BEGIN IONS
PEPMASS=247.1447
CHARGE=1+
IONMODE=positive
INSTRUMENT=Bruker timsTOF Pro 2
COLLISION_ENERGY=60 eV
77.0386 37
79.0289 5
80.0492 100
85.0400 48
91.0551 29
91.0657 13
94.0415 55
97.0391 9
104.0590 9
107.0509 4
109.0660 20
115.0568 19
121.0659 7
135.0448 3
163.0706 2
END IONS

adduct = [M+H]+
neutral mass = 246.1368
precursor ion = C14H19N2O2+
fragments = 94.0415 C6H6O+, 85.0400 C3H5N2O+, 77.0386 C6H5+
formula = C14H18N2O2
smiles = C#CCNC(=O)NCC(C)Oc1ccc(C)cc1
